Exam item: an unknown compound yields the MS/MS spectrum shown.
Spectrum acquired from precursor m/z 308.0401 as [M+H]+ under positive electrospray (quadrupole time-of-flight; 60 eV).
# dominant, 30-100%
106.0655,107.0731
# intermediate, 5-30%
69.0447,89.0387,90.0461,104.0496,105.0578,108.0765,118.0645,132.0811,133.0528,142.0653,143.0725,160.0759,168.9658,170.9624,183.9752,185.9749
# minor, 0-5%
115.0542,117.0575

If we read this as [M+H]+, the neutral should be 308.0401 - 1.0073 = 307.0328 Da.
Allowing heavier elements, C13H14BrN3O fits at +2.6 ppm (RDBE 8).
Fragment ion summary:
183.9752 C7H7BrN+, loss of C6H8N2O
160.0759 C10H10NO+, loss of C3H5BrN2
143.0725 C10H9N+, loss of C3H6BrN2O
142.0653 C10H8N+, loss of C3H7BrN2O
107.0731 C7H9N+, loss of C6H6BrN2O
106.0655 C7H8N+, loss of C6H7BrN2O
90.0461 C7H6+, loss of C6H9BrN3O
89.0387 C7H5+, loss of C6H10BrN3O
69.0447 C3H5N2+, loss of C10H10BrNO
Rough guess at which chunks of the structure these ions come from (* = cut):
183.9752 *Nc1ccc(Br)cc1C
160.0759 *CCC(=O)Nc1ccc(*)cc1C
107.0731 *Nc1ccc(*)cc1C
106.0655 *Nc1ccc(*)cc1C
Final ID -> Cc1cc(Br)ccc1NC(=O)CCn1cccn1 | C13H14BrN3O
